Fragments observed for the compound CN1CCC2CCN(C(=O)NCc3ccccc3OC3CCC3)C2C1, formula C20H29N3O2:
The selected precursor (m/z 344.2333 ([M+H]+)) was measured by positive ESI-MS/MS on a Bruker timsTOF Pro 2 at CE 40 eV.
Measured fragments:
+ (up to 5%): 82.065 [C5H8N+]; 122.098 [C8H12N+]; 132.057; 133.102 [C10H13+]; 139.087 [C7H11N2O+]; 184.145 [C9H18N3O+]. ++ (5 to 30%): 91.055 [C7H7+]; 96.081 [C6H10N+]; 105.070 [C8H9+]; 107.050 [C7H7O+]; 110.097 [C7H12N+]; 119.050 [C8H7O+]; 124.077 [C7H10NO+]; 124.113 [C8H14N+]; 139.124 [C8H15N2+]; 146.073 [C8H8N3+]; 161.097 [C11H13O+]. +++ (over 30%): 133.066 [C9H9O+]; 141.139 [C8H17N2+]; 167.118 [C9H15N2O+].
CCS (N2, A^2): 185.1
